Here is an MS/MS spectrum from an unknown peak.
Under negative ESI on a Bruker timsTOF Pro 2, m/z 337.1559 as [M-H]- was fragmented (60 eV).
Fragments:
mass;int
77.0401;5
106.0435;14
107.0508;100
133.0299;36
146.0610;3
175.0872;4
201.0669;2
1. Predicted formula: C20H22N2O3
2. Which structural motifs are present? amide; phenol; benzene ring
3. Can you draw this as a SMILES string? O=C(Cc1ccccc1O)NCc1cccc(NC(=O)C2CCC2)c1
